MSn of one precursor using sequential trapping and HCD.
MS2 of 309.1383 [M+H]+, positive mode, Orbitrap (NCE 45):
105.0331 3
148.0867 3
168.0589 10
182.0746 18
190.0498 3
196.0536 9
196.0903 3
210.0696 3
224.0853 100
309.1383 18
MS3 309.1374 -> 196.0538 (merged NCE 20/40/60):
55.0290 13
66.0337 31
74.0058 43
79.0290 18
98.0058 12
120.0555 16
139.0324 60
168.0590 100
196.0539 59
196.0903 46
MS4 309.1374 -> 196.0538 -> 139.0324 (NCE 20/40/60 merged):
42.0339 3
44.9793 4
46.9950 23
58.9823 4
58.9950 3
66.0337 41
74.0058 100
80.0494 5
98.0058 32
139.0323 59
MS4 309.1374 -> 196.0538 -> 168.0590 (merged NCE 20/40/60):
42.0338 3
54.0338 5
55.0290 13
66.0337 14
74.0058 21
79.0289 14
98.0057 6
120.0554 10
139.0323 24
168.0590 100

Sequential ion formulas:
C14H21N4O2S+ -(C6H11NO)-> C8H10N3OS+ -(C2H3NO)-> C6H7N2S+
C14H21N4O2S+ -(C6H11NO)-> C8H10N3OS+ -(CO)-> C7H10N3S+
Question: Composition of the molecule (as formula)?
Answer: C14H20N4O2S
Question: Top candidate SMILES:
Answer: CSc1nc(C)cc(N2CCOC(C(=O)NC3CC3)C2)n1
